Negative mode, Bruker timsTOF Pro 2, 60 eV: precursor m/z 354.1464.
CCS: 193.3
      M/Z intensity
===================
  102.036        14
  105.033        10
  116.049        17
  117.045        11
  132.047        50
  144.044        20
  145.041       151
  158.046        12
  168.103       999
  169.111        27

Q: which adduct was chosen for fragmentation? [M-H]-. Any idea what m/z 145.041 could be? C8H5N2O-. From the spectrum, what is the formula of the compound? C19H21N3O4. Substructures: carboxylic acid; amide; benzene ring; pyrrolidine. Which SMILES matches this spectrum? O=C(O)C1CC2CCCCC2N1C(=O)Cn1ncc2ccccc2c1=O.
